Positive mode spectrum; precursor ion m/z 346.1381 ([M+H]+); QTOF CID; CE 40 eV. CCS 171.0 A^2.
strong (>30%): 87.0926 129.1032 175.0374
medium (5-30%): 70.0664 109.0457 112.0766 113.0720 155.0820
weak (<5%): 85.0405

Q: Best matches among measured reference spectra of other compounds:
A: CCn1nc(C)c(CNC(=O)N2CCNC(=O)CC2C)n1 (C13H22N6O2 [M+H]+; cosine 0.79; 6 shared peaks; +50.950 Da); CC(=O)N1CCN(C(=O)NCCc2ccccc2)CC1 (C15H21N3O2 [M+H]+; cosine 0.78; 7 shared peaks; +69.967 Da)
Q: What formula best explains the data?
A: C15H18F3N3O3
Q: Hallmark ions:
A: 70.0664 = pyrrolinium (proline/pyrrolidine immonium)
Q: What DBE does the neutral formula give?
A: 7
Q: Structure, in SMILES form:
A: CC(=O)N1CCC(NC(=O)NCc2cccc(OC(F)(F)F)c2)C1
